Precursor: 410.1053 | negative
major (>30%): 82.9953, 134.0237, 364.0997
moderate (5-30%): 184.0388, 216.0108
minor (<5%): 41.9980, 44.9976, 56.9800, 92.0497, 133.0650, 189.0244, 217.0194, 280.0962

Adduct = [M+HCOO]-
Candidate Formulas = C9H19F3N5O5P (-1.3 ppm), C15H24ClNO5S (+2.0 ppm), C13H23N3O5S2 (-2.2 ppm), C21H19NO3S (-4.0 ppm), C13H21ClFN5O2S (-4.8 ppm); 55 CHNOPSFCl formulas within 5 ppm
Formula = C21H19NO3S
Smiles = Cc1ccc(C(=O)COc2cccc(NC(=O)c3cccs3)c2)cc1C
Name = N-[3-[2-(3,4-dimethylphenyl)-2-oxoethoxy]phenyl]thiophene-2-carboxamide
Instrument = Orbitrap ID-X
Collision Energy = merged NCE 15/20/60
